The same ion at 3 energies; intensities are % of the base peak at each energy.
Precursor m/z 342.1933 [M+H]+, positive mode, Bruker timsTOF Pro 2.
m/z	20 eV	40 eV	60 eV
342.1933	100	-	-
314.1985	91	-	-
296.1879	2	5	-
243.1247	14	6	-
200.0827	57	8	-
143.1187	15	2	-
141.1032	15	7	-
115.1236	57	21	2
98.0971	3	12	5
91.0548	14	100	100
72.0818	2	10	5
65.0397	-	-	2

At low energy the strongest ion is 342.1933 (C18H24N5O2+), but at high energy 91.0548 (C7H7+) outgrows it.
- Candidate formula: C18H23N5O2
- Assigned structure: CC(C)C1C(=O)NCCN1C(=O)Nc1ccn(Cc2ccccc2)n1
